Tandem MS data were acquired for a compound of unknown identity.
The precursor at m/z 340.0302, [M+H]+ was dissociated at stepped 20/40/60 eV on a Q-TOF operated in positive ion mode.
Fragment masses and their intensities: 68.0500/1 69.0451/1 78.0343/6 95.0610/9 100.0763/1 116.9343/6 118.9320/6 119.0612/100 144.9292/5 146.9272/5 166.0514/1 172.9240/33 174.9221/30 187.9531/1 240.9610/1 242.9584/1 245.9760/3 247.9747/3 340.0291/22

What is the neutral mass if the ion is [M+H]+? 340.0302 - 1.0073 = 339.0229 Da.
Allowing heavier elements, C13H14BrN3O3 fits at +3.2 ppm (RDBE 8).
Fragment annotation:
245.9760 C8H9BrNO3+, loss of C5H6N2
172.9240 C5H2BrO2+, loss of C8H13N3O
144.9292 C4H2BrO+, loss of C9H13N3O2
119.0612 C7H7N2+, loss of C6H8BrNO3
116.9343 C3H2Br+, loss of C10H13N3O3
95.0610 C5H7N2+, loss of C8H8BrNO3
78.0343 C5H4N+, loss of C8H11BrN2O3
Fragment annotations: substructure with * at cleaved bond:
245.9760 *C(CN(*)C(=O)c1coc(Br)c1)OC
172.9240 *C(=O)c1coc(Br)c1
144.9292 *c1coc(Br)c1
95.0610 *CC(*)c1ncc[nH]1
So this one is 2-[(4R)-1-(5-bromofuran-3-carbonyl)-4-methoxypyrrolidin-2-yl]-1H-imidazole, C13H14BrN3O3, with SMILES COC1CC(c2ncc[nH]2)N(C(=O)c2coc(Br)c2)C1.
